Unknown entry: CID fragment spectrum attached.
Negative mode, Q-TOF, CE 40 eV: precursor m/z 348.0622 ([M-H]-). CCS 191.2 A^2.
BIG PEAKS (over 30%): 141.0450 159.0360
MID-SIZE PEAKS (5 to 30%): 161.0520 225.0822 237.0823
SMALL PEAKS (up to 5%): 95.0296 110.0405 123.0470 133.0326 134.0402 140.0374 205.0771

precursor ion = C16H12F2N3O2S-
fragments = 161.0520 C9H6FN2-, 159.0360 C9H4FN2-, 141.0450 C9H5N2-, 110.0405 C6H5FN-
formula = C16H13F2N3O2S
rdbe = 11
smiles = O=S(=O)(Nc1cc(C)ccc1F)c1cnn(-c2ccccc2F)c1
name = N-(2-fluoro-5-methylphenyl)-1-(2-fluorophenyl)-1H-pyrazole-4-sulfonamide
